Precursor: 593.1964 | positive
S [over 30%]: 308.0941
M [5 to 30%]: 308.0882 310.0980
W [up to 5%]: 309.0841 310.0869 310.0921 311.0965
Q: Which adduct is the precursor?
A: [2M+Na]+
Q: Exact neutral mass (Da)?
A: 285.1035
Q: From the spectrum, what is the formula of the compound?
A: C13H19NO4S
Q: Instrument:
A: Bruker timsTOF Pro 2
Q: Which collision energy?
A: 20 eV
Q: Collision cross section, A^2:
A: 238.9
